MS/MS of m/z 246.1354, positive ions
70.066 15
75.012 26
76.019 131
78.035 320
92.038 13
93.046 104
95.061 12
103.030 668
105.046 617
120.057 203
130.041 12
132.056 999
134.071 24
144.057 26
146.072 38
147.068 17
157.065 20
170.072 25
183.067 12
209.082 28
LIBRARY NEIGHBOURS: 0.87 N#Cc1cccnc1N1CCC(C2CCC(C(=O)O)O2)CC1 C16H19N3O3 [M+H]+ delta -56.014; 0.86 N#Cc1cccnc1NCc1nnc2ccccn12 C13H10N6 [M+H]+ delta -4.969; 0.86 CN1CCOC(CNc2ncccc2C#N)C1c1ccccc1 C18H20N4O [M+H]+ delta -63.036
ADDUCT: [M+H]+
FORMULA: C12H15N5O
GROUPS: amide, primary amine, pyridine, imidazole
SMILES: NC1(C(=O)NCc2nc3cccnc3[nH]2)CCC1
NAME: 1-amino-N-({3H-imidazo[4,5-b]pyridin-2-yl}methyl)cyclobutane-1-carboxamide
INSTRUMENT: Bruker timsTOF Pro 2
COLLISION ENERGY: 60 eV
CCS: 159.5
